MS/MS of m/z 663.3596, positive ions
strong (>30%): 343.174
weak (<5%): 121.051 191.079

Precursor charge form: [2M+Na]+. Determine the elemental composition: C16H24N4O3. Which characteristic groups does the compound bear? amide; lactam; morpholine; pyrazole. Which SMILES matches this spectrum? N1(CC(=O)N2CCOCC2c2c(C)nn(C)c2C)CCCC1=O. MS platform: Bruker timsTOF Pro 2. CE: 60 eV. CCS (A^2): 249.0.
